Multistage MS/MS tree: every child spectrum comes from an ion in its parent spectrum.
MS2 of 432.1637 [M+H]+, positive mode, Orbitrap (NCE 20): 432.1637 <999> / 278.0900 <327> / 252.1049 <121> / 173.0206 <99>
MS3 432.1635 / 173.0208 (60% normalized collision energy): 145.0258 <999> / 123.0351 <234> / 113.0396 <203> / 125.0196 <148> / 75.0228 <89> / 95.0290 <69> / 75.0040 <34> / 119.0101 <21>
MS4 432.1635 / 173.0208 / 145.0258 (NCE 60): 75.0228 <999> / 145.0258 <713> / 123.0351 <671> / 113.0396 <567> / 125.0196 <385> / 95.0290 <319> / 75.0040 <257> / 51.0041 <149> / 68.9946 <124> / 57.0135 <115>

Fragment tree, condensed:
C21H21F3N5O2+, minus C13H17N5O gives C8H4F3O+, minus CO gives C7H4F3+
1. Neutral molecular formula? C21H20F3N5O2
2. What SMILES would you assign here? CC(C)c1cc(=O)nc(-n2nc(C3CC3)cc2NC(=O)c2ccccc2C(F)(F)F)[nH]1
